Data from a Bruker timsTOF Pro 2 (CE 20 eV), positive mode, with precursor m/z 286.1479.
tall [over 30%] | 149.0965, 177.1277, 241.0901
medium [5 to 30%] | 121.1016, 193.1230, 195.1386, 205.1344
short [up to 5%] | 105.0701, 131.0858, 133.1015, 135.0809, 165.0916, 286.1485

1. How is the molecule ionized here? [M+H]+
2. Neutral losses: C2H7N (dimethylamine or ethylamine) to 241.0901
3. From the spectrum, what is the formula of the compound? C14H23NO3S
4. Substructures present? sulfonamide; benzene ring
5. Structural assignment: CCOc1cc(C)c(S(=O)(=O)N(C)C)cc1C(C)C
6. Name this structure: 4-ethoxy-N,N,2-trimethyl-5-(propan-2-yl)benzene-1-sulfonamide
